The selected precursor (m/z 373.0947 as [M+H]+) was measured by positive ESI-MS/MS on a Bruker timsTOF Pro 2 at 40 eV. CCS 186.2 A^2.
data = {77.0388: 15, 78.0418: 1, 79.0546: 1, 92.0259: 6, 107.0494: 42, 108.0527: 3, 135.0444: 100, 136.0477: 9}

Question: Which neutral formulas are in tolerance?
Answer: C15H15F3N4O2S (+1.7 ppm), C12H13F5N4O4 (+4.6 ppm), C19H17ClF4O (-8.0 ppm); 155 CHNOPSFCl formulas within 10 ppm
Question: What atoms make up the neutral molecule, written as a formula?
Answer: C15H15F3N4O2S
Question: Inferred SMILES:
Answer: COc1cccc(C(=O)N2CCN(c3nc(C(F)(F)F)ns3)CC2)c1
